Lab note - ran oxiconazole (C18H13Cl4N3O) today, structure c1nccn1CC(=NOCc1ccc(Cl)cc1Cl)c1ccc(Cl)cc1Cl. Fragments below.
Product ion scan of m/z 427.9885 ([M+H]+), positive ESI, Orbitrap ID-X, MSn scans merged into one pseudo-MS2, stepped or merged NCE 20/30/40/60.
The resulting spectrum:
**Large (> 30 %)** 82.0523 [C4H6N2+], 81.0446 [C4H5N2+]
**Medium (5–30 %)** 234.0425 [C11H9ClN3O+], 427.9881 [C18H14Cl4N3O+], 158.9761 [C7H5Cl2+], 269.0113 [C11H9Cl2N3O+]
**Small (≤ 5 %)** 69.0445 [C3H5N2+], 54.0338, 166.0053 [C8H5ClNO+], 89.0384 [C7H5+]
